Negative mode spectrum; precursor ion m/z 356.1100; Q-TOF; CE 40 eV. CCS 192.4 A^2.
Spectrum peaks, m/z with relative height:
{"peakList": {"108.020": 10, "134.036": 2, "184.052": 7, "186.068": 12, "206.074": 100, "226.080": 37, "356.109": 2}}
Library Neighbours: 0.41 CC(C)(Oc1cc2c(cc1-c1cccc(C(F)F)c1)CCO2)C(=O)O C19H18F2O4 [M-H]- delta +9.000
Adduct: [M-H]-
Candidate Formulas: C15H18ClF2N5O (+1.4 ppm), C13H17F2N7OS (-3.0 ppm), C23H19NOS (-4.1 ppm), C8H20F4N5O4P (-4.6 ppm), C12H22ClF2N5OS (-8.1 ppm); 81 CHNOPSFCl formulas within 10 ppm
Formula: C15H18ClF2N5O
Rdbe: 8
Smiles: [nH]1nc(C2CCC(F)(F)CC2)cc1NC(=O)c1nn(C)c(C)c1Cl
